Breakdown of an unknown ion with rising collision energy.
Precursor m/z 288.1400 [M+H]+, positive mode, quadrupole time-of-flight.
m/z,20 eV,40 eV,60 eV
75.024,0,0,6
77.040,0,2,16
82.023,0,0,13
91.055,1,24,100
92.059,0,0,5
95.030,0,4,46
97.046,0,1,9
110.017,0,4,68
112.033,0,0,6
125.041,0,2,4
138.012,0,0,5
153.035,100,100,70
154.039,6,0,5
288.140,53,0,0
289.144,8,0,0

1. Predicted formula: C17H18FNO2
2. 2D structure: COc1ccc(C(=O)NCCCc2ccccc2)c(F)c1
